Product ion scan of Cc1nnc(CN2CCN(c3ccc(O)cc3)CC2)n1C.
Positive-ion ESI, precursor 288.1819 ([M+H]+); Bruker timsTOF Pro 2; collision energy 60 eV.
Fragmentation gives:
(120.0455 : 100.0) "C7H6NO+"
(93.0347 : 34.1) "C6H5O+"
(148.0769 : 12.9) "C9H10NO+"
(176.0955 : 12.7)
(161.0719 : 9.6) "C9H9N2O+"
(133.0528 : 9.5)
(70.0663 : 5.3) "C4H8N+"
(147.0558 : 5.3) "C8H7N2O+"
(175.0870 : 5.0) "C10H11N2O+"
(107.0498 : 4.6) "C7H7O+"
(134.0606 : 3.3) "C8H8NO+"
(116.0503 : 2.7) "C8H6N+"
(136.0762 : 2.4) "C8H10NO+"
